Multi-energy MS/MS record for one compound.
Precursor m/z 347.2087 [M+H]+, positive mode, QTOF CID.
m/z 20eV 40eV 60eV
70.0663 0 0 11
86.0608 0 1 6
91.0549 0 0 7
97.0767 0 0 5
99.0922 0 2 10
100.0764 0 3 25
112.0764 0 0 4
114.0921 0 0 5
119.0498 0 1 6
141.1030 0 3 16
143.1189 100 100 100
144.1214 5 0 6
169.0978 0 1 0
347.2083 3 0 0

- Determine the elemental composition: C18H26N4O3
- Give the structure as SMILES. CCNC(=O)c1cccc(CNC(=O)N2CCN3CCOCC3C2)c1
